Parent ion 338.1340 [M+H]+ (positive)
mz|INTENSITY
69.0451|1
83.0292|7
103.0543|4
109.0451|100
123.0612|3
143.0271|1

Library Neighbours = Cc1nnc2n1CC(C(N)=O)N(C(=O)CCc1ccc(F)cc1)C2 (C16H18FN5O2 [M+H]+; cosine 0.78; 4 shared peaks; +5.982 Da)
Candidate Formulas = C10H20ClN7O4 (+0.6 ppm), C16H20FN3O2S (+2.1 ppm), C21H17F2NO (-3.3 ppm), C11H23N5O3S2 (+7.4 ppm); 59 CHNOPSFCl formulas within 10 ppm
Formula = C16H20FN3O2S
Fragments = 109.0451 C7H6F+
Smiles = Cc1noc(CSCC(=O)NC(c2ccc(F)cc2)C(C)C)n1
Instrument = Bruker timsTOF Pro 2
Collision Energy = 60 eV
Ccs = 179.7
